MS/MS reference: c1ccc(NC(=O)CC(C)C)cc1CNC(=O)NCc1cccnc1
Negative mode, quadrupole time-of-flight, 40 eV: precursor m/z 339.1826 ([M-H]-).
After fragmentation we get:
**HIGH** 121.078 [C7H9N2-]; 205.135 [C12H17N2O-]
**MID** 147.055 [C8H7N2O-]; 176.106; 231.114 [C13H15N2O2-]
**LOW** 92.049 [C6H6N-]
Collision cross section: 183.2
